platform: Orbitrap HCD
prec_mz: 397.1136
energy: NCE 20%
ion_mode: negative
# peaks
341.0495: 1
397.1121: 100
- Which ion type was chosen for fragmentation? [M-H]-
- Candidate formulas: C17H23ClF4N2S (+0.5 ppm), C20H19FN4O2S (-1.0 ppm), C15H23FO11 (-3.9 ppm); 82 CHNOPSFCl formulas within 5 ppm
- Which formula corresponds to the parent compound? C20H19FN4O2S
- Can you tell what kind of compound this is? Aminoquinolines and derivatives
- Canonical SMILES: CC(C)(C)S(=O)(=O)c1ccc2nccc(Nc3n[nH]c4ccc(F)cc34)c2c1
